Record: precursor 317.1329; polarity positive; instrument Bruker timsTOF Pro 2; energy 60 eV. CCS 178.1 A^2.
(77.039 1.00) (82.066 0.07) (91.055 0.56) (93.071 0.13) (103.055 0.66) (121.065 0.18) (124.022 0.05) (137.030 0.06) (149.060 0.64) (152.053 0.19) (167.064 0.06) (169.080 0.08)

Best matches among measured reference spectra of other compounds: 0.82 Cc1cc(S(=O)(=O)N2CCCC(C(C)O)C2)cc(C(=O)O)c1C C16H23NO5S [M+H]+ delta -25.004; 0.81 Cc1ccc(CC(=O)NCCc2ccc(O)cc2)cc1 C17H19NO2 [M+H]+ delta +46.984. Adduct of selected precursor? [M+H]+. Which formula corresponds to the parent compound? C17H20N2O2S. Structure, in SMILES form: CCc1cc(C(=O)N2CCC(c3nccs3)CC2)ccc1O.
